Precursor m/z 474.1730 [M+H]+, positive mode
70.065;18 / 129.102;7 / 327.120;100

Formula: C20H23N7O7
Precursor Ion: C20H24N7O7+
Class: Organoheterocyclic compounds > Pteridines and derivatives > Pterins and derivatives
Np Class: Alkaloids > Pseudoalkaloids
Smiles: Nc1nc(=O)c2c([nH]1)NCC(CNc1ccc(C(=O)NC(CCC(=O)O)C(=O)O)cc1)N2C=O
Name: Calcium levofolinate
Main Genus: Homo
Instrument: Orbitrap ID-X
Collision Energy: NCE 15
